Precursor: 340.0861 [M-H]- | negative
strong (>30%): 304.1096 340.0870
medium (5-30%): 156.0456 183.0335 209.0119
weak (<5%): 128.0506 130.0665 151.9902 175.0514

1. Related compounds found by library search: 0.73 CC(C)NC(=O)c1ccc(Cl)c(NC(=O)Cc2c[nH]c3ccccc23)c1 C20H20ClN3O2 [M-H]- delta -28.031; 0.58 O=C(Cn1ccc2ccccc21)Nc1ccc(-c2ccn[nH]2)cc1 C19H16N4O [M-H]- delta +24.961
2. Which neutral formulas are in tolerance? C18H16ClN3O2 (+0.8 ppm), C13H16FN5O3S (-7.1 ppm), C9H17FN5O6P (+9.8 ppm); 79 CHNOPSFCl formulas within 10 ppm
3. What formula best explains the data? C18H16ClN3O2
4. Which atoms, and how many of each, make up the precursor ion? C18H15ClN3O2-
5. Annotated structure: CNC(=O)c1ccc(Cl)c(NC(=O)Cc2c[nH]c3ccccc23)c1
6. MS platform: Bruker timsTOF Pro 2
7. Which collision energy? 20 eV
8. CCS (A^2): 172.7
